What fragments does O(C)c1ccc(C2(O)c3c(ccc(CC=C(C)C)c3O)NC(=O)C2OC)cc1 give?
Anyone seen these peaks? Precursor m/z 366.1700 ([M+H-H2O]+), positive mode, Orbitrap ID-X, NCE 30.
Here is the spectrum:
strong (>30%): 310.108 334.144
medium (5-30%): 278.082 292.098 306.148 366.171
